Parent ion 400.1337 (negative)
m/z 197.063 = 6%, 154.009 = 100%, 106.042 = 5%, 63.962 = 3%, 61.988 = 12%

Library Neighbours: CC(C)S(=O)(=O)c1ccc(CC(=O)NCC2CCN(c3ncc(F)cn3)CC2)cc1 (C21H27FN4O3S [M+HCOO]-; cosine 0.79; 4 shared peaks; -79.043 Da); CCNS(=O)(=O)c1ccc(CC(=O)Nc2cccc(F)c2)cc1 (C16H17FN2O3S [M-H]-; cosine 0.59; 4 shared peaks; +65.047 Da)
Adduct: [M-H]-
Neutral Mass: 401.1409
Candidate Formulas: C20H23N3O4S (+0.1 ppm), C12H24F5N3O4S (+0.5 ppm), C19H25ClFNO5 (+1.1 ppm), C20H21ClFN5O (-2.2 ppm); 70 CHNOPSFCl formulas within 5 ppm
Formula: C20H23N3O4S
Fragments: 197.063 C10H13O2S-
Smiles: n1(C)nccc1-c1ccc(CNC(=O)Cc2ccc(S(=O)(=O)C(C)C)cc2)o1
Instrument: Orbitrap ID-X
Collision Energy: 60% (normalized)
